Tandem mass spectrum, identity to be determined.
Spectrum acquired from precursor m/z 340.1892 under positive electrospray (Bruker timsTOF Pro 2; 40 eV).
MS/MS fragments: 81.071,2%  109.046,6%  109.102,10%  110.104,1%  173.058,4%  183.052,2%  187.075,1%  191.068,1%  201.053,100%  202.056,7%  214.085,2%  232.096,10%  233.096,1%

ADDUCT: [M+H-H2O]+
NEUTRAL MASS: 357.1916
FRAGMENTS: 232.096 C11H13F3NO+; 201.053 C10H8F3O+; 173.058 C9H8F3+; 109.102 C8H13+
FORMULA: C19H26F3NO2
SMILES: FC(F)(F)CCc1ccc(C(=O)N(C)CC2(O)CCCCCC2)cc1
